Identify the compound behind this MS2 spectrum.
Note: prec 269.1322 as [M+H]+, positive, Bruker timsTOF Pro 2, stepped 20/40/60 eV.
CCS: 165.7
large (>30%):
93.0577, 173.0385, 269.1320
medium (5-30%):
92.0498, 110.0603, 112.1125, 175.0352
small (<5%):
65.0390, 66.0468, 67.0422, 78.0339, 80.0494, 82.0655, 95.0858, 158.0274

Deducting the [M+H]+ adduct from the precursor gives 269.1322 - 1.0073 = 268.1249 Da.
10 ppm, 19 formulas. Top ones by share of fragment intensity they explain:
C11H14F2N6 +0.5 ppm, 94%
C13H20N2O2S +1.4 ppm, 97%
C13H17FN2O3 +9.7 ppm, 52%
Highest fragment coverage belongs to C13H20N2O2S, which deviates by +1.4 ppm and has RDBE 5.
Fragment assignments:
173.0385 C6H9N2O2S+, loss of C7H12
112.1125 C7H14N+, loss of C6H7NO2S
93.0577 C6H7N+, loss of C7H14NO2S
92.0498 C6H6N+, loss of C7H15NO2S
Output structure CCC1CCCC1NS(=O)(=O)c1ccc(C)nc1, formula C13H20N2O2S.
